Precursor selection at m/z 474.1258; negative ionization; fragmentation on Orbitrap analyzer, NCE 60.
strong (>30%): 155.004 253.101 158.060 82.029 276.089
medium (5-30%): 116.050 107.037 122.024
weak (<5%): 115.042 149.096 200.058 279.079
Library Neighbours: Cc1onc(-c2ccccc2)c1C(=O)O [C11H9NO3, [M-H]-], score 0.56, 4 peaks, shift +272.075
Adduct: [M+Cl]-
Formula: C23H25N3O4S
Fragments: 115.042 C8H5N-, 82.029 C4H4NO-
Smiles: Cc1onc(-c2ccccc2)c1C(=O)Nc1ccc(S(=O)(=O)N2CCC(C)CC2)cc1
